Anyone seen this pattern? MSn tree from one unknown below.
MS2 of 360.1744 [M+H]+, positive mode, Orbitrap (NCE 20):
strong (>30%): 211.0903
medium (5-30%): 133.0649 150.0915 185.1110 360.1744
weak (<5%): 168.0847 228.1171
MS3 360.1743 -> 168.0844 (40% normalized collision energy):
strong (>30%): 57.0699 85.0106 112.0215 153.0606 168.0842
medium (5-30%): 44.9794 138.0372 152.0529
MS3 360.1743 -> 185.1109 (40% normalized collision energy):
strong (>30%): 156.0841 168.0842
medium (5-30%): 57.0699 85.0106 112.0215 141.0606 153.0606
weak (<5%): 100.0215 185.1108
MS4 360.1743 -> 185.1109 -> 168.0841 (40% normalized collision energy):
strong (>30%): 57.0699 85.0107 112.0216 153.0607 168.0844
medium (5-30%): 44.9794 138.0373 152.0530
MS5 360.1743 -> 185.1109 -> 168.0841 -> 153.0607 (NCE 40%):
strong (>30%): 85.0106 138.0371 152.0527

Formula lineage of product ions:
C19H26N3O2S+ -(C10H12N2O2)-> C9H14NS+
C19H26N3O2S+ -(C10H9NO2)-> C9H17N2S+ -(H3N)-> C9H14NS+ -(CH3)-> C8H11NS+
Q: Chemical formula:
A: C19H25N3O2S
Q: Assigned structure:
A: CC(C)(C)c1nc(CCNC(=O)NC2c3ccccc3CC2O)cs1
